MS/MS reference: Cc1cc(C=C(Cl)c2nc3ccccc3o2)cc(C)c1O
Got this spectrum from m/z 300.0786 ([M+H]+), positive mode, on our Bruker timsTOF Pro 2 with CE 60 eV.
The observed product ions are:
over 30%: 220.0766, 131.0495, 115.0547 | 5 to 30%: 264.1025, 249.0781, 145.0653, 192.0818, 234.0914
Collision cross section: 170.2
